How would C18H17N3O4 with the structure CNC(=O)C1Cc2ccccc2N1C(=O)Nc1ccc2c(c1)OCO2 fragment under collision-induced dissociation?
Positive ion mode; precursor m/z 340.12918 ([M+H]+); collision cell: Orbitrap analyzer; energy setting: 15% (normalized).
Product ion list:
177.10239 100% C10H13N2O+; 118.06513 29% C8H8N+; 203.08170 7% C11H11N2O2+; 281.09271 6% C16H13N2O3+; 309.08743 3% C17H13N2O4+
